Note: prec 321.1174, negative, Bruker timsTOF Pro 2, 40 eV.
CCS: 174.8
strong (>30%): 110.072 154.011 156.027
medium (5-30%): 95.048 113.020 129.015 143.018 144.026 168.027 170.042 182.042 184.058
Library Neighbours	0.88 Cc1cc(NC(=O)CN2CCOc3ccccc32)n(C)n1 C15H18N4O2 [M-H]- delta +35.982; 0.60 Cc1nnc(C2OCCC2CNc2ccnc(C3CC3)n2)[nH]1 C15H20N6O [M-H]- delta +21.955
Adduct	[M-H]-
Formula	C15H16F2N4O2
Fragments	156.027 C7H4F2NO-, 154.011 C7H2F2NO-, 110.072 C5H8N3-
Groups	amide; aniline nitrogen; benzene ring; pyrazole; aryl fluoride
Smiles	n1(C)nc(C)cc1NC(=O)CN1CCOc2cc(F)c(F)cc21
Name	2-(6,7-difluoro-3,4-dihydro-2H-1,4-benzoxazin-4-yl)-N-(1,3-dimethyl-1H-pyrazol-5-yl)acetamide
